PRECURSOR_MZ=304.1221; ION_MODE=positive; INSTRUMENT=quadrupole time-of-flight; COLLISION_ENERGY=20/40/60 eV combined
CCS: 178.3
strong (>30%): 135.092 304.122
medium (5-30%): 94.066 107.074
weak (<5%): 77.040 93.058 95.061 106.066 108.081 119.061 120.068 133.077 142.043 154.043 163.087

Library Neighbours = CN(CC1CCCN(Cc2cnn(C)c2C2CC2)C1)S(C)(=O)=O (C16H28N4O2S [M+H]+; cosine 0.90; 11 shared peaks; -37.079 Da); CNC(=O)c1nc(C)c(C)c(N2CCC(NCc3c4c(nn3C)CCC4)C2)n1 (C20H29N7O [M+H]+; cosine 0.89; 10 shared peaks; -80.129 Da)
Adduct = [M+H]+
Candidate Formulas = C10H22FNO6S (-1.2 ppm), C16H18ClN3O (+3.2 ppm), C10H19F2NO7 (+6.2 ppm); 35 CHNOPSFCl formulas within 10 ppm
Formula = C16H18ClN3O
Fragments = 142.043 C7H9ClN+; 135.092 C8H11N2+; 120.068 C7H8N2+; 108.081 C7H10N+; 107.074 C7H9N+; 94.066 C6H8N+; 93.058 C6H7N+; 77.040 C6H5+
Diagnostic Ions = 77.040 = phenyl
Rdbe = 9
Smiles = Cc1ccc(NC(=O)C2CCc3cnn(C)c3C2)cc1Cl
